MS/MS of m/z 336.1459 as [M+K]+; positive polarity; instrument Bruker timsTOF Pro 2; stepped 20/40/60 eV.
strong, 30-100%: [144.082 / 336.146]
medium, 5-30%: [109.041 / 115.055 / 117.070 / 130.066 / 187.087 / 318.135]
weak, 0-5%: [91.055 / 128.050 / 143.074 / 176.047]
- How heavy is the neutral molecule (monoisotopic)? 297.1841
- Deduce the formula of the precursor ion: C18H23KN3O+
- Product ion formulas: 187.087 C11H11N2O+, 144.082 C10H10N+, 143.074 C10H9N+, 130.066 C9H8N+, 128.050 C9H6N+
- What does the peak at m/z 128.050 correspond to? C9H6N+
- Anyone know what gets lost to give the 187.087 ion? C7H12KN
- Determine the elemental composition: C18H23N3O
- Top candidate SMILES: CNCC1CCCN(C(=O)c2cccc3ccc(C)nc23)C1
